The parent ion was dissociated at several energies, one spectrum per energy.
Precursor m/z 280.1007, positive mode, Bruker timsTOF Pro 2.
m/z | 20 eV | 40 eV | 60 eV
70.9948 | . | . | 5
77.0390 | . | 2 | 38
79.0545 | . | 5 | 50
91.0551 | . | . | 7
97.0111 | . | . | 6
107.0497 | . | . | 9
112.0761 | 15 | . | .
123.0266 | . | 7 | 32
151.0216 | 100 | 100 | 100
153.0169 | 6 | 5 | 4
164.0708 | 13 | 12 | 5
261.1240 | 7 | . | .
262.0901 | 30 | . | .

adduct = [M+H]+
fragments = 262.0901 C14H16NO2S+; 151.0216 C8H7OS+; 123.0266 C7H7S+; 112.0761 C6H10NO+; 79.0545 C6H7+; 77.0390 C6H5+
formula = C14H17NO3S
smiles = O=C(NC1CCCC1C(=O)O)c1cc2c(s1)CCC2
name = rac-(1R,2S)-2-{4H,5H,6H-cyclopenta[b]thiophene-2-amido}cyclopentane-1-carboxylic acid
